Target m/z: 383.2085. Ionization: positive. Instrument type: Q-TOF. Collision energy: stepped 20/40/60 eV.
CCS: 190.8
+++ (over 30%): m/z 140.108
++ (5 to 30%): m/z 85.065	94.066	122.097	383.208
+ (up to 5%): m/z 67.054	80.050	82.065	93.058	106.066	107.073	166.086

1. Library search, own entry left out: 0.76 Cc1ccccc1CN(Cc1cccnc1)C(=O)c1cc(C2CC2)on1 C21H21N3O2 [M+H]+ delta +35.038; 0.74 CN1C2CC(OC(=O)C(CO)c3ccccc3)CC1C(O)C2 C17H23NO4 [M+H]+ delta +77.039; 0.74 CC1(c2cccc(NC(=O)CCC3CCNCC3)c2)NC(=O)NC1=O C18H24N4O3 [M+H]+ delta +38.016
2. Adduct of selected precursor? [M+H]+
3. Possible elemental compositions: C15H32Cl2N6O (-0.6 ppm), C21H26N4O3 (+1.9 ppm), C19H31N2O4P (-2.4 ppm), C16H26F4N4O2 (+5.3 ppm), C18H30N4O3S (-6.9 ppm); 62 CHNOPSFCl formulas within 10 ppm
4. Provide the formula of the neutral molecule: C21H26N4O3
5. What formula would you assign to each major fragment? 140.108 C8H14NO+; 122.097 C8H12N+; 94.066 C6H8N+; 85.065 C5H9O+; 67.054 C5H7+
6. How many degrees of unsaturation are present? 11
7. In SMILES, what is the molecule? c1cc(CCNC(=O)N(CC#C)CC2CCCO2)ccc1-c1nc(CC)no1
